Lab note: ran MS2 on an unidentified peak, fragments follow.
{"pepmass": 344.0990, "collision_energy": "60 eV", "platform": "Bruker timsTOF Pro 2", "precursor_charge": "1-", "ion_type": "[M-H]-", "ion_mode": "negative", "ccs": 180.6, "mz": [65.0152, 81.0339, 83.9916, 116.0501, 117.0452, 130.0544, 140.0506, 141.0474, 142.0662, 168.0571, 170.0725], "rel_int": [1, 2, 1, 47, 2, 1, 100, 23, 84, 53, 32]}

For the [M-H]- case the neutral comes to 344.0990 + 1.0073 = 345.1063 Da.
Within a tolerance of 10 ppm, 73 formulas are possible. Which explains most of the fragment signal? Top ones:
C16H16FN5OS +0.9 ppm, 100%
C15H15N5O5 -3.0 ppm, 100%
C11H11F4N9 -3.1 ppm, 100%
C19H15N5S +4.2 ppm, 100%
C21H13F2N3 -4.3 ppm, 100%
Equally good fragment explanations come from C16H16FN5OS and C15H15N5O5. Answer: C16H16FN5OS, with +0.9 ppm error and RDBE 11.
The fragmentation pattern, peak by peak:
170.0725 C10H8N3-, loss of C6H7FN2OS
168.0571 C10H6N3-, loss of C6H9FN2OS
142.0662 C10H8N-, loss of C6H7FN4OS
140.0506 C10H6N-, loss of C6H9FN4OS
Fragment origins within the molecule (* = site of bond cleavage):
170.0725 *Nc1ccnn1Cc1ccccc1*
168.0571 *Nc1ccnn1Cc1ccccc1*
Annotation: CC(NC(=O)Nc1ccnn1Cc1ccccc1F)c1nccs1, C16H16FN5OS
